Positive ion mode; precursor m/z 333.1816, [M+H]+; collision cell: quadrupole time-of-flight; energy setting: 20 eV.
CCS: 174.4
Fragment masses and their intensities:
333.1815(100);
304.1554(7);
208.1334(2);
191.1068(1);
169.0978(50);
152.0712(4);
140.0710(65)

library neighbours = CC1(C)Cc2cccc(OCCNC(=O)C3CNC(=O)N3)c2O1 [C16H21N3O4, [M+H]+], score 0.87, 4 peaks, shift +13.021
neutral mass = 332.1736
candidate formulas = C11H24N8O2S (+0.1 ppm), C18H24N2O4 (+2.2 ppm), C16H29O5P (-2.8 ppm), C17H29ClO4 (-3.4 ppm), C13H24F4N2O3 (+6.1 ppm); 35 CHNOPSFCl formulas within 10 ppm
formula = C18H24N2O4
precursor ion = C18H25N2O4+
rdbe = 8
smiles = CC1(C)Cc2cccc(OCCNC(=O)C3CCC(=O)NC3)c2O1
